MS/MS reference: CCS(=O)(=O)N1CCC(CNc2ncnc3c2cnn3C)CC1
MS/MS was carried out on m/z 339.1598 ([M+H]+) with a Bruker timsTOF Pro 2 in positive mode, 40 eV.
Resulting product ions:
{"msms": [[98.0965, 100, "C6H12N+"], [190.0900, 50, "C8H16NO2S+"], [150.0780, 39, "C6H8N5+"], [339.1596, 30, "C14H23N6O2S+"], [162.0590, 21, "C6H12NO2S+"], [162.0777, 18, "C7H8N5+"], [190.1088, 14, "C9H12N5+"], [163.0857, 12], [96.0812, 10, "C6H10N+"], [149.0698, 10], [135.0671, 10, "C6H7N4+"], [122.0269, 10, "C3H8NO2S+"], [136.0433, 9, "C4H10NO2S+"], [97.0883, 7, "C6H11N+"], [188.0937, 7, "C9H10N5+"], [174.0789, 6, "C8H8N5+"], [126.1285, 6], [82.0650, 5, "C5H8N+"], [203.1175, 5], [84.0808, 5, "C5H10N+"]]}
